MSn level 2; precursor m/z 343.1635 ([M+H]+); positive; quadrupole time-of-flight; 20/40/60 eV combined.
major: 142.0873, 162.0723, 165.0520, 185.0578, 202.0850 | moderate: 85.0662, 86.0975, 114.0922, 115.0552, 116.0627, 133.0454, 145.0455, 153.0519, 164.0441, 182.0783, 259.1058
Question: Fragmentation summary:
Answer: 259.1058 C12H14F3N2O+, 202.0850 C12H12NO2+, 185.0578 C10H8F3+, 142.0873 C7H12NO2+, 114.0922 C6H12NO+
Question: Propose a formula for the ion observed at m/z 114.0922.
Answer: C6H12NO+
Question: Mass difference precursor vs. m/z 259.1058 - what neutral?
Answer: C5H8O
Question: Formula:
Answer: C17H21F3N2O2
Question: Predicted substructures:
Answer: amide, benzene ring, trifluoromethyl
Question: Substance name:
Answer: 2-methyl-N-[({2-[2-(trifluoromethyl)phenyl]cyclopropyl}carbamoyl)methyl]butanamide
Question: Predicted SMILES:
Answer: CCC(C)C(=O)NCC(=O)NC1CC1c1ccccc1C(F)(F)F
